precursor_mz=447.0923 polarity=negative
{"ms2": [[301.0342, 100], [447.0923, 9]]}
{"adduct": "[M-H]-", "formula": "C21H20O11", "fragments": "301.0342 C15H9O7-", "np_class": "Shikimates and Phenylpropanoids > Flavonoids > Flavonols", "name": "Rhodionin", "smiles": "CC1OC(Oc2cc(O)c3c(=O)c(O)c(-c4ccc(O)cc4)oc3c2O)C(O)C(O)C1O", "reported_from": "Rhodiola rosea, Rhodiola crenulata, Rhodiola sachalinensis", "instrument": "Orbitrap ID-X", "collision_energy": "NCE 15"}
